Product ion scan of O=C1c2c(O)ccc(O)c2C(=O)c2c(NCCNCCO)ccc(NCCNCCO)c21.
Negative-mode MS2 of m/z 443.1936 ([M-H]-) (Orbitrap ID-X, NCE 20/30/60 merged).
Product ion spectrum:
mz,intensity,formula
254.044,29,
264.052,23,
277.061,33,C16H9N2O3-
295.071,100,C16H11N2O4-
316.109,27,C19H14N3O2-
342.121,18,C18H18N2O5-
352.129,20,C19H18N3O4-
370.139,63,
383.147,92,
443.192,42,C22H27N4O6-
